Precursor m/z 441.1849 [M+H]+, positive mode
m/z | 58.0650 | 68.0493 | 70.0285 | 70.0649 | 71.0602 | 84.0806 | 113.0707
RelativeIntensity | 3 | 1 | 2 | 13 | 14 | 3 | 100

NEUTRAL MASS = 440.1779
FORMULA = C24H26ClFN4O
FRAGMENTS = 113.0707 C5H9N2O+, 71.0602 C3H7N2+, 70.0649 C4H8N+
CLASS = Pyrroles / Substituted pyrroles
SMILES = c1cc(F)ccc1-n1cc(C2CCN(CCN3CCNC3=O)CC2)c2cc(Cl)ccc21
NAME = Sertindole
INSTRUMENT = Orbitrap ID-X
COLLISION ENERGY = NCE 60%
